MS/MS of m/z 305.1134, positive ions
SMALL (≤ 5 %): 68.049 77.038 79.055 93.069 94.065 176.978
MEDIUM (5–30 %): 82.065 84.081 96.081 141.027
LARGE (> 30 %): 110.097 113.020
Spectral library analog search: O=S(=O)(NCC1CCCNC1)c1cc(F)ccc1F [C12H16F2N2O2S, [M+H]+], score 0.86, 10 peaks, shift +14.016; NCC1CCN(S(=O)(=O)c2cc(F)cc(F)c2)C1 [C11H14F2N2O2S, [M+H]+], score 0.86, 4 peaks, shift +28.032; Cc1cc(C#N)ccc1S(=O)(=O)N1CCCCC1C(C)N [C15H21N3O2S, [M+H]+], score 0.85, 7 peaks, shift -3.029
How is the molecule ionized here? [M+H]+
What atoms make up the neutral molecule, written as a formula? C13H18F2N2O2S
For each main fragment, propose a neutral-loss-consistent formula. 113.020 C6H3F2+; 110.097 C7H12N+; 96.081 C6H10N+; 84.081 C5H10N+; 82.065 C5H8N+
Proposed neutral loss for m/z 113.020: C7H16N2O2S
Compute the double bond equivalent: 5
Substructure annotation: primary amine; sulfonamide; benzene ring; piperidine; aryl fluoride
Proposed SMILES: CC(N)C1CCCCN1S(=O)(=O)c1ccc(F)c(F)c1
Instrument: Bruker timsTOF Pro 2
Collision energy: 60 eV
CCS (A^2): 166.6
